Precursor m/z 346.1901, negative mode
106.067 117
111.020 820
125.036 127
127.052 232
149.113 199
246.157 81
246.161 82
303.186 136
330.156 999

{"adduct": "[M-H]-", "formula": "C17H25N5O3", "precursor_ion": "C17H24N5O3-", "fragments": "330.156 C16H20N5O3-, 127.052 C5H7N2O2-, 111.020 C4H3N2O2-", "smiles": "Cc1c(C2C(CN3C(=O)NC(C)(C)C3=O)CC(=O)N2C)c(C)nn1C", "instrument": "Bruker timsTOF Pro 2", "collision_energy": "60 eV", "ccs": "179.8"}
